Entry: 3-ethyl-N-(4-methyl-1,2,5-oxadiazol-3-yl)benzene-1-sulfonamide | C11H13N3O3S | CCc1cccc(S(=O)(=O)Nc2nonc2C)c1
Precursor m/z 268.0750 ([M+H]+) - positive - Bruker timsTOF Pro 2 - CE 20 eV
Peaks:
strong (>30%): 105.0702 [C8H9+] 169.0323 [C8H9O2S+]
medium (5-30%): 211.0534 268.0741 [C11H14N3O3S+]
weak (<5%): 79.0544 [C6H7+] 133.0768 153.0380 [C8H9OS+] 171.0287 193.0440
